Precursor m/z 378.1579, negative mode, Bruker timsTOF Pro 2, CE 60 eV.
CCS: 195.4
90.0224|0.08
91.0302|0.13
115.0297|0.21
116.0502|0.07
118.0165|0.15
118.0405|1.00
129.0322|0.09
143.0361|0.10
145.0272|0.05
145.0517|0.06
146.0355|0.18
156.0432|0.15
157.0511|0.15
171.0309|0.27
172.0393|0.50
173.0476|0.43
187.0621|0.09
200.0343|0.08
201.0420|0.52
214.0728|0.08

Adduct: [M-H]-
Neutral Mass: 379.1644
Formula: C20H21N5O3
Smiles: O=C(NC(Cc1ccccc1)C(=O)N1CCOCC1)c1ccc2nncn2c1
Name: N-[1-(morpholin-4-yl)-1-oxo-3-phenylpropan-2-yl]-[1,2,4]triazolo[4,3-a]pyridine-6-carboxamide
